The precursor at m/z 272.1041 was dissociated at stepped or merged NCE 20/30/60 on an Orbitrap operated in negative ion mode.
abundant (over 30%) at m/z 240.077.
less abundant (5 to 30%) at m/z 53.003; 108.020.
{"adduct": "[M-H]-", "formula": "C14H15N3O3", "groups": "ester, amide, methoxy, benzene ring, pyrazole", "smiles": "COC(=O)c1[nH]ncc1NC(=O)C(C)c1ccccc1"}
